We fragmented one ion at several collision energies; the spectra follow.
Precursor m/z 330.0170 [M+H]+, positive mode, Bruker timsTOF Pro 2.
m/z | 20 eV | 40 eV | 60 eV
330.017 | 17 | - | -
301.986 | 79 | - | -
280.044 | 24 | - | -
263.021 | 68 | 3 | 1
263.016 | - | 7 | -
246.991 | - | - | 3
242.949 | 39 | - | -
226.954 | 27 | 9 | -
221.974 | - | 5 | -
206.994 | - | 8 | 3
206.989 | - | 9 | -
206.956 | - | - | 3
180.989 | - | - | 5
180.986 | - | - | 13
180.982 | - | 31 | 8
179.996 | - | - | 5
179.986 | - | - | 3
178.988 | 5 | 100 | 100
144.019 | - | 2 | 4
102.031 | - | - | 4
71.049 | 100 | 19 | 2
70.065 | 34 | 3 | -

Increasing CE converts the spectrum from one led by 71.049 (C4H7O+) to one led by 178.988 (C7H3ClF3+).
{"formula": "C11H11ClF3NO3S", "smiles": "O=S(=O)(NC1CCOC1)c1ccc(Cl)c(C(F)(F)F)c1"}
